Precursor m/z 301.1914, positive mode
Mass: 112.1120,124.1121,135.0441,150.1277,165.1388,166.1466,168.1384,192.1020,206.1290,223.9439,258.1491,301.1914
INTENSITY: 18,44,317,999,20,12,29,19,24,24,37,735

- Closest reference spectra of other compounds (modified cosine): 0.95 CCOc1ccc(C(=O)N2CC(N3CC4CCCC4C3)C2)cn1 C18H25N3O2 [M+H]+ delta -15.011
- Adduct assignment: [M+H]+
- Molecular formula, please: C18H24N2O2
- Give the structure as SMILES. COc1ccccc1C(=O)N1CC(N2CC3CCCC3C2)C1
- Which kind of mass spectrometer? Orbitrap ID-X
- Collision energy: NCE 20%
